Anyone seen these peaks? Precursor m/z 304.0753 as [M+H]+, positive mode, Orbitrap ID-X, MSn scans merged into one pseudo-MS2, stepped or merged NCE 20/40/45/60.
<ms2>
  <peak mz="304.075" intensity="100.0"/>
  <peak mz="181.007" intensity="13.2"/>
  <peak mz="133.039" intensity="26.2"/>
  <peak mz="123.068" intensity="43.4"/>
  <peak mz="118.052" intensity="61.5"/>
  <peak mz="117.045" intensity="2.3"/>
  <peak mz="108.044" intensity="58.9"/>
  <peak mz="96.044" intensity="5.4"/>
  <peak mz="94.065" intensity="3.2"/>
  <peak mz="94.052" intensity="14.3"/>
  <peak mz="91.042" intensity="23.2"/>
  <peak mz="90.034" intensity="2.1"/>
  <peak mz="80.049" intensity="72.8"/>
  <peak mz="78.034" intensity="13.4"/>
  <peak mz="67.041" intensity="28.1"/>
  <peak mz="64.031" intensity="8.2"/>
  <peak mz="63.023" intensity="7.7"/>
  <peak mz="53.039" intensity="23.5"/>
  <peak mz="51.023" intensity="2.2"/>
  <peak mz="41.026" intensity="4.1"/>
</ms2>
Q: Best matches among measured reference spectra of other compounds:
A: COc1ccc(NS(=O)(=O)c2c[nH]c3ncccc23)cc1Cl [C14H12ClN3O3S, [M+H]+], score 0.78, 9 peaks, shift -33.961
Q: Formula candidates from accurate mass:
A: C14H13N3O3S (+0.9 ppm), C8H19Cl2N5OS (-2.4 ppm), C8H14N7O2PS (+4.3 ppm), C11H11F2N3O5 (+4.4 ppm), C12H18NO4PS (-4.6 ppm); 28 CHNOPSFCl formulas within 5 ppm
Q: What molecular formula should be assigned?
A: C14H13N3O3S
Q: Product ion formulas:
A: 123.068 C7H9NO+, 118.052 C7H6N2+, 108.044 C6H6NO+, 91.042 C6H5N+, 80.049 C5H6N+
Q: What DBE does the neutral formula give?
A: 10
Q: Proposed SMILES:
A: COc1ccccc1NS(=O)(=O)c1c[nH]c2ncccc12
Q: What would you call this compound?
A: N-(2-methoxyphenyl)-1H-pyrrolo[2,3-b]pyridine-3-sulfonamide
